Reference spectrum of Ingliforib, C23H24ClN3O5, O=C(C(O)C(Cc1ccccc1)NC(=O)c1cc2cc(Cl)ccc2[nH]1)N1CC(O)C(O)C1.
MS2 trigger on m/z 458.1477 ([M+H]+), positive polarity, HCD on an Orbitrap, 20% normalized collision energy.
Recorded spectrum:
+++, 30-100%: [104.0702, 327.0898]
++, 5-30%: [120.0804, 132.0804, 178.0055, 281.1497, 355.0843, 440.1378]
+, 0-5%: [161.0594, 458.1490]
